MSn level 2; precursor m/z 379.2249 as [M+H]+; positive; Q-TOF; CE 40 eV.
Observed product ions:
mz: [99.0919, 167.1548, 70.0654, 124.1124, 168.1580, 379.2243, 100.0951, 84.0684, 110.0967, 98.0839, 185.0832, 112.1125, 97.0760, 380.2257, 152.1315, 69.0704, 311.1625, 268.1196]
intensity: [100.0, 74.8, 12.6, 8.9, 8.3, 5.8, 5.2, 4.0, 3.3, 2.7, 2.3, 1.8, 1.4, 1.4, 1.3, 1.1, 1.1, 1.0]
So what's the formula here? C21H26N6O
Moieties: amide, tertiary amine, nitrile, benzene ring, piperazine, pyrazole
Molecular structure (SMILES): N#Cc1cnn(-c2ccccc2)c1NC(=O)CN1CCN(C2CCCC2)CC1
